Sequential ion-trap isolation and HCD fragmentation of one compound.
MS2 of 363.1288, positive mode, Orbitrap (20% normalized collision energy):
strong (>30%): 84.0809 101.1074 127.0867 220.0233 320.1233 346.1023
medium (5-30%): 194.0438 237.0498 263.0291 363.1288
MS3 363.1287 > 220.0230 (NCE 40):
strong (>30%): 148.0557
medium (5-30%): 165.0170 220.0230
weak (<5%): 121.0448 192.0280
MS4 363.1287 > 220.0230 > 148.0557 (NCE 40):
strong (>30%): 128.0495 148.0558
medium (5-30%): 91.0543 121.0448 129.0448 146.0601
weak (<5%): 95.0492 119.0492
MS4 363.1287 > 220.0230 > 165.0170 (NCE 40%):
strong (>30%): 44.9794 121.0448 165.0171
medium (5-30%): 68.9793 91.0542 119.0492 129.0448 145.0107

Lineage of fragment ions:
C17H20FN4O2S+ -(C6H13N3O)-> C11H7FNOS+ -(C2HNO)-> C9H6FS+
1. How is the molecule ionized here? [M+H]+
2. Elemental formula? C17H19FN4O2S
3. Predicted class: Thiophenes / Thiophene carboxylic acids and derivatives
4. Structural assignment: NC(=O)Nc1cc(-c2cccc(F)c2)sc1C(=O)NC1CCCNC1
